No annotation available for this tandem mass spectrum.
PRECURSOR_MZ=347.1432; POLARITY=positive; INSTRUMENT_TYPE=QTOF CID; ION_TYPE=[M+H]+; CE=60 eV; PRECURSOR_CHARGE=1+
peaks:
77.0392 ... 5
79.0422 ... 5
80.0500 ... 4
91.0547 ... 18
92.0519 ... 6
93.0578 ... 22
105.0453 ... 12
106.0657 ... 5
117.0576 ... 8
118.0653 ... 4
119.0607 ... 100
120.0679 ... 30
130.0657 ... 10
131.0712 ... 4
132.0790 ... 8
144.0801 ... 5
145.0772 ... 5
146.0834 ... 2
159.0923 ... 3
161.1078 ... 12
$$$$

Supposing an [M+H]+ ion, M works out to 347.1432 - 1.0073 = 346.1359 Da.
Elemental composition C18H22N2O3S (+2.3 ppm, RDBE 9), picked from 78 formulas within 10 ppm.
Here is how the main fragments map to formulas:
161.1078 C10H13N2+, loss of C8H10O3S
119.0607 C7H7N2+, loss of C11H16O3S
105.0453 C6H5N2+, loss of C12H18O3S
93.0578 C6H7N+, loss of C12H16NO3S
91.0547 C7H7+, loss of C11H16N2O3S
Fragments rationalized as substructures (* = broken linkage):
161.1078 *N1CC(C)CC1c1cccnc1
93.0578 *C(*)c1cccnc1
91.0547 *c1ccc(C)cc1*
Hence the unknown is COc1ccc(C)cc1S(=O)(=O)N1CC(C)CC1c1cccnc1, corresponding to C18H22N2O3S.
Exact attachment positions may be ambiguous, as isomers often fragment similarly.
